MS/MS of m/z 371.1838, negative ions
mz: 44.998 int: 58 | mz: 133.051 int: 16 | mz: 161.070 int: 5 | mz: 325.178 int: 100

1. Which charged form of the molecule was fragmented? [M+HCOO]-
2. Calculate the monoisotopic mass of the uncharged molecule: 326.1855
3. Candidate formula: C17H22N6O
4. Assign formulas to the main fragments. 325.178 C17H21N6O-, 161.070 C7H7N5-, 133.051 C6H5N4-
5. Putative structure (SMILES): n12nc(NCC(c3ccco3)N3CCCCC3)ccc1nnc2C
6. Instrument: Orbitrap ID-X
7. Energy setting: NCE 15/20/60 merged
